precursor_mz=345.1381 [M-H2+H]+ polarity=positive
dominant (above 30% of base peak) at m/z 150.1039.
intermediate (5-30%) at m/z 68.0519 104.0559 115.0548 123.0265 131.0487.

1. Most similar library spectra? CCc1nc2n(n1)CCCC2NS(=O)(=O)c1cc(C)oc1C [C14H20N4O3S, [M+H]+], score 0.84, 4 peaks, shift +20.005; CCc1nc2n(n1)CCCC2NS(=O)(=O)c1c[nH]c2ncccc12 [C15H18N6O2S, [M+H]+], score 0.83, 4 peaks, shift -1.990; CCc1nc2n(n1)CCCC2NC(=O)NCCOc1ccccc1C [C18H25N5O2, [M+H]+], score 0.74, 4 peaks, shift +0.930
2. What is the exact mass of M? 346.1463
3. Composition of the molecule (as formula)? C17H22N4O2S
4. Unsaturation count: 9
5. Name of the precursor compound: N-{2-ethyl-5H,6H,7H,8H-[1,2,4]triazolo[1,5-a]pyridin-8-yl}-2,3-dihydro-1H-indene-2-sulfonamide
6. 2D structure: CCc1nc2n(n1)CCCC2NS(=O)(=O)C1Cc2ccccc2C1
7. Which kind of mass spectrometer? Bruker timsTOF Pro 2
8. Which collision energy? 40 eV
9. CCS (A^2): 182.8
